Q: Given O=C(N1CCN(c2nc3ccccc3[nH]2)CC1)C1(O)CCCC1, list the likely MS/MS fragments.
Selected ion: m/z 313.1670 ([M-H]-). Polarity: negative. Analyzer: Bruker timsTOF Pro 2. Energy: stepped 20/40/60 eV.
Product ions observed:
313.1669 (100)(C17H21N4O2-) 201.1144 (70)(C11H13N4-) 132.0573 (43)(C7H6N3-) 158.0729 (28)(C9H8N3-) 229.1079 (7)(C12H13N4O-) 144.0564 (4)(C8H6N3-) 131.0506 (4) 117.0457 (3)(C7H5N2-) 183.0103 (2)
Collision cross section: 187.4
